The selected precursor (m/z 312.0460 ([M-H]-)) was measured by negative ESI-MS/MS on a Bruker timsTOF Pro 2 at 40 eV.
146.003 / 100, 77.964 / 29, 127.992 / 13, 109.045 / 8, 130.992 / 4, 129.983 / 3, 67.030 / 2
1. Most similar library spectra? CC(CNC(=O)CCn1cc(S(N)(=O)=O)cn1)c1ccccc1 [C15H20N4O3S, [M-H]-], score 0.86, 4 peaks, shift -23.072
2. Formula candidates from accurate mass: C12H12FN3O4S (+0.1 ppm), C7H12F5N3O3S (+4.2 ppm), C14H13ClFNO4 (+5.0 ppm), C11H15Cl2F2N3O (-8.8 ppm), C16H12NO4P (+9.2 ppm); 69 CHNOPSFCl formulas within 10 ppm
3. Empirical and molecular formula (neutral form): C12H12FN3O4S
4. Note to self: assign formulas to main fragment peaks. 146.003 C3H4N3O2S-; 127.992 C3H2N3OS-; 77.964 NO2S-
5. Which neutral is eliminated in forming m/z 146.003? C9H7FO2
6. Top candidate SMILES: O=C(O)c1cn[nH]c1S(=O)(=O)NCCc1ccccc1F
